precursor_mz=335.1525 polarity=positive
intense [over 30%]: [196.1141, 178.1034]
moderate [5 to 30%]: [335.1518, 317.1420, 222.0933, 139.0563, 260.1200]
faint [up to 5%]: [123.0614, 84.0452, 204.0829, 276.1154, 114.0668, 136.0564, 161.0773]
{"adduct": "[M+H]+", "formula": "C16H19FN4O3", "fragments": "317.1420 C16H18FN4O2+, 196.1141 C11H15FNO+, 178.1034 C11H13FN+", "smiles": "Cc1nonc1CNC(=O)N1CC(C)OC(c2ccc(F)cc2)C1", "name": "2-(4-fluorophenyl)-6-methyl-N-[(4-methyl-1,2,5-oxadiazol-3-yl)methyl]morpholine-4-carboxamide", "instrument": "Bruker timsTOF Pro 2", "collision_energy": "20 eV", "ccs": "181.7"}
